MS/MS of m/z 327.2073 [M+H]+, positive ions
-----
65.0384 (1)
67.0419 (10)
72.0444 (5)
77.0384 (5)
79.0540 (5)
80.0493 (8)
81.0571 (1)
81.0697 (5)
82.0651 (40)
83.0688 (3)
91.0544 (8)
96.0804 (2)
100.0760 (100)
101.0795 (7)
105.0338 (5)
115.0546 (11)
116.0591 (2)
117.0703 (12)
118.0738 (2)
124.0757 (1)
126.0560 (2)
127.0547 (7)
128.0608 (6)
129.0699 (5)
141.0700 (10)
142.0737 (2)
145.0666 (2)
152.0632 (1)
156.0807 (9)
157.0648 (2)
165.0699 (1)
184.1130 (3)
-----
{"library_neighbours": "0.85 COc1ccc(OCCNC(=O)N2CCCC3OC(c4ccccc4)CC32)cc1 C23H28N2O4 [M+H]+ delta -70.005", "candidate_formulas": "C20H26N2O2 (+1.8 ppm), C17H30ClF3 (+3.7 ppm), C15H27ClN6 (+4.4 ppm), C12H31ClN6S (-5.9 ppm), C15H24F2N6 (-9.3 ppm); 26 CHNOPSFCl formulas within 10 ppm", "formula": "C20H26N2O2", "fragments": "117.0703 C9H9+, 100.0760 C5H10NO+, 82.0651 C5H8N+", "smiles": "O=C(NCC1=CCCC1)N1CCCC2OC(c3ccccc3)CC21", "instrument": "Bruker timsTOF Pro 2", "collision_energy": "60 eV", "ccs": "182.2"}
